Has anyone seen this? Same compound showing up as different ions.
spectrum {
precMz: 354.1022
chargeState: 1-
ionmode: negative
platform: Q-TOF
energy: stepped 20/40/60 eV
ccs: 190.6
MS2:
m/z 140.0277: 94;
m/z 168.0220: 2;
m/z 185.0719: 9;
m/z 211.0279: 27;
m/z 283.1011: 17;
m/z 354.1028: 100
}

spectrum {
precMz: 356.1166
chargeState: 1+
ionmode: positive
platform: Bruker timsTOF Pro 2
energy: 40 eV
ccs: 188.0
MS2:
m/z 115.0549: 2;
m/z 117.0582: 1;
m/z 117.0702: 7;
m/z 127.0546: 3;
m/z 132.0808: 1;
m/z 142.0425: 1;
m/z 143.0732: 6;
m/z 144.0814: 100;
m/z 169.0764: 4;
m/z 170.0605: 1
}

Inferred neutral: 355.1095 from 354.1022 as [M-H]-, 355.1093 from 356.1166 as [M+H]+
Q: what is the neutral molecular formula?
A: C19H18ClN3O2
Q: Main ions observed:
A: from the [M-H]- precursor, 211.0279 C9H8ClN2O2-; 185.0719 C11H9N2O-; 140.0277 C7H7ClN-
Q: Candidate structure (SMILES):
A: Cc1ccc(NC(=O)C(=O)NCCc2c[nH]c3ccccc23)cc1Cl
